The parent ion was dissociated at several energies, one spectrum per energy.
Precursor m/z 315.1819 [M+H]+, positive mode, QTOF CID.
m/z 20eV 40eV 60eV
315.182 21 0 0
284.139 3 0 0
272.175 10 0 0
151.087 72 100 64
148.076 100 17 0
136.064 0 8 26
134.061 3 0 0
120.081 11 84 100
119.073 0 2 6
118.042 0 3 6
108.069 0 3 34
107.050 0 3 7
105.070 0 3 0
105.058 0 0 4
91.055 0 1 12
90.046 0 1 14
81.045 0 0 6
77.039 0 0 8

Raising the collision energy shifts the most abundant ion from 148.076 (C9H10NO+) to 120.081 (C8H10N+).
formula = C17H22N4O2
smiles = CNC(=O)c1ccc(CNC(=O)c2cc(C(C)C)n(C)n2)cc1
name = 1-methyl-N-{[4-(methylcarbamoyl)phenyl]methyl}-5-(propan-2-yl)-1H-pyrazole-3-carboxamide
